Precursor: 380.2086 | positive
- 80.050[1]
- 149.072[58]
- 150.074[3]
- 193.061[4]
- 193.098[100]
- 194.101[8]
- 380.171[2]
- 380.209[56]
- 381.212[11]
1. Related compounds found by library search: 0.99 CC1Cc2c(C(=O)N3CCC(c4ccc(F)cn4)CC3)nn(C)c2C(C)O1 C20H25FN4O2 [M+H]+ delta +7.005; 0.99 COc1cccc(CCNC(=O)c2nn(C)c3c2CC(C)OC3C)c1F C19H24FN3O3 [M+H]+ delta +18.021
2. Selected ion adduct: [M+H]+
3. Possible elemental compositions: C12H27FN9O2P (+1.0 ppm), C21H25N5O2 (+1.3 ppm), C13H29N7O4S (+3.0 ppm); 43 CHNOPSFCl formulas within 10 ppm
4. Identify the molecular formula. C21H25N5O2
5. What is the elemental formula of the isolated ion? C21H26N5O2+
6. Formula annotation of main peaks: 193.098 C10H13N2O2+, 149.072 C8H9N2O+
7. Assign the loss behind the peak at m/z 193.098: C11H13N3
8. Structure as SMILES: CC1Cc2c(C(=O)N3CCC(c4ccc(C#N)cn4)CC3)nn(C)c2C(C)O1
9. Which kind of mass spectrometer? Bruker timsTOF Pro 2
10. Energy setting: stepped 20/40/60 eV
11. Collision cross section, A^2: 199.9
